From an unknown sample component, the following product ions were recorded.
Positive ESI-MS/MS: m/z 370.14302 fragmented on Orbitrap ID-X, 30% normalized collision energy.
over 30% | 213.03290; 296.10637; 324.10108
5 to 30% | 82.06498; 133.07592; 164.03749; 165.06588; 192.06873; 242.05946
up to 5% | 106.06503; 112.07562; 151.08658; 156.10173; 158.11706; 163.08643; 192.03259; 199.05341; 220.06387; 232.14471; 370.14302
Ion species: [M+H]+. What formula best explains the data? C16H23N3O5S. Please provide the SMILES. CCOC(=O)C1CCN(S(=O)(=O)c2cc3n(c2)CCCNC3=O)CC1. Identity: ETHYL 1-({1-OXO-1H,2H,3H,4H,5H-PYRROLO[1,2-A][1,4]DIAZEPIN-8-YL}SULFONYL)PIPERIDINE-4-CARBOXYLATE.
